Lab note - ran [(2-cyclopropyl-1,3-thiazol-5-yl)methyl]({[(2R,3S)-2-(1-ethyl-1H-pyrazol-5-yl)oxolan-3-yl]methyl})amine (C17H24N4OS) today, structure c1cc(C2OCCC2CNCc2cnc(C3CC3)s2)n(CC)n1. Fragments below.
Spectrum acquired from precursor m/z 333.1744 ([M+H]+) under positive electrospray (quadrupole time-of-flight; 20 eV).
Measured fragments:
MZ        height    Ion
126.0381  3.5       C6H8NS+
138.0379  100.0     C7H8NS+
167.0645  7.6       C8H11N2S+
167.1190  12.1      C9H15N2O+
304.1479  21.5      C16H22N3OS+
333.1747  22.0      C17H25N4OS+
